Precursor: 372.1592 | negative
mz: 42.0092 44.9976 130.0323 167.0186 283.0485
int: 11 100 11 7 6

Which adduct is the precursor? [M+Cl]-. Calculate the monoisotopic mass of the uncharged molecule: 337.1903. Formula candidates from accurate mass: C19H31NS2 (0.0 ppm), C19H23N5O (-1.4 ppm), C18H27NO5 (+2.6 ppm), C16H29F2NO2S (+3.2 ppm), C16H32FNOS2 (-3.4 ppm); 11 CHNOPSFCl formulas within 5 ppm. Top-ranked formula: C19H23N5O. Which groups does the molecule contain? amide, benzene ring, pyrimidine. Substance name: N-BUTYL-2-{5,7-DIMETHYL-2-PHENYL-[1,2,4]TRIAZOLO[1,5-A]PYRIMIDIN-6-YL}ACETAMIDE. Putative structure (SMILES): CCCCNC(=O)Cc1c(C)nc2nc(-c3ccccc3)nn2c1C. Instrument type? Orbitrap ID-X. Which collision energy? 20% (normalized).
